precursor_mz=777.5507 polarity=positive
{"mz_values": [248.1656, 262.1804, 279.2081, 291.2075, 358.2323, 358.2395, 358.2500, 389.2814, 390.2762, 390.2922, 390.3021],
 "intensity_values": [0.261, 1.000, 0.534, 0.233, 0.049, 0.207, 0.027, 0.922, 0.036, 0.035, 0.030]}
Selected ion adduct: [2M+H]+
Formula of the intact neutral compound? C23H36N2O3
Peak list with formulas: 389.2814 C23H37N2O3+, 279.2081 C16H27N2O2+, 262.1804 C16H24NO2+
Does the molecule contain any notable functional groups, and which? amide; tertiary amine; benzene ring
Annotated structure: CC(Oc1cccc(C(C)(C)C)c1)C(=O)N1CCN(C)C2(CCOCC2)CC1
Instrument: Bruker timsTOF Pro 2
CE: 60 eV
CCS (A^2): 282.7
